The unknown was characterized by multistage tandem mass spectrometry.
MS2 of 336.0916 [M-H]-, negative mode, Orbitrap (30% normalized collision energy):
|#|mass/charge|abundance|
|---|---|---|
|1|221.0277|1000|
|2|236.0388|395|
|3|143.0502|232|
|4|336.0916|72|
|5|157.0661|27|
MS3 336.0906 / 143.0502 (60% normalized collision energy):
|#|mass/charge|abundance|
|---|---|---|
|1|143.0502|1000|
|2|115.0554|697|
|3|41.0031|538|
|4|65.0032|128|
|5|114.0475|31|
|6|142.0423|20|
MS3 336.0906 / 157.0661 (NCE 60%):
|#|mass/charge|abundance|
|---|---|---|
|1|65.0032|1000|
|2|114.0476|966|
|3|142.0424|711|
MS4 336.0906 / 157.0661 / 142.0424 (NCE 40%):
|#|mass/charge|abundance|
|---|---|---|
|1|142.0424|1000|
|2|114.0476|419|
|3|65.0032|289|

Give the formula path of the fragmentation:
C16H18NO5S-, minus C6H11NO4S gives C10H7O-
C16H18NO5S-, minus C5H9NO4S gives C11H9O-, minus CH3 gives C10H6O-
Molecular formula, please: C16H19NO5S. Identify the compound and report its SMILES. COc1ccc(S(=O)(=O)NC(C(=O)O)C(C)C)c2ccccc12.
